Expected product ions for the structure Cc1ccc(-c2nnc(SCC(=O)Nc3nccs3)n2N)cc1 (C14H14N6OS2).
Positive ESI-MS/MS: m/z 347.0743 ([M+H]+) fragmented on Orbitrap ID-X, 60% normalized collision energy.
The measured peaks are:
strong (>30%): 117.0697 118.0648 119.0488 145.0758
medium (5-30%): 113.0164 173.0707 191.0510 247.0649
